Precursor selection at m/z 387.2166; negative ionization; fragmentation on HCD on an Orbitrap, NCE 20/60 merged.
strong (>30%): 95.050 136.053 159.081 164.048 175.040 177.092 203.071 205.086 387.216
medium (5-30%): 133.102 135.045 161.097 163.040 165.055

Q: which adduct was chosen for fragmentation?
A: [M-H]-
Q: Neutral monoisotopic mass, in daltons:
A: 388.2250
Q: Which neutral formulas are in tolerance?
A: C13H34Cl2N8O (+1.6 ppm), C23H32O5 (-2.8 ppm), C16H32N6O3S (-4.6 ppm), C17H30F2N6S (+4.6 ppm); 29 CHNOPSFCl formulas within 5 ppm
Q: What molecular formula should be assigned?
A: C23H32O5
Q: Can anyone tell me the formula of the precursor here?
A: C23H31O5-
Q: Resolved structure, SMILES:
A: CC(=CCc1c(O)cc(C)c(C=O)c1O)C(O)CC1(C)C(C)CCC(=O)C1C
